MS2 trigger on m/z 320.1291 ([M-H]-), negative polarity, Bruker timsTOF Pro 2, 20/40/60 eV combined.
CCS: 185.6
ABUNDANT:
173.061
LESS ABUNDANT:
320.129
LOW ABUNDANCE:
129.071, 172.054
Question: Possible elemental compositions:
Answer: C20H19NO3 (-0.4 ppm), C17H20FNO4 (-3.9 ppm), C9H22ClF2N5O3 (-4.8 ppm), C13H24NO6P (+7.0 ppm); 39 CHNOPSFCl formulas within 10 ppm
Question: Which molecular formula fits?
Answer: C20H19NO3
Question: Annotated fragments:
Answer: 173.061 C11H9O2-
Question: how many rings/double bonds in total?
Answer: 12
Question: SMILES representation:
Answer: Cc1ccc(C)c(NC(=O)c2cc(=O)c3c(C)cc(C)cc3o2)c1
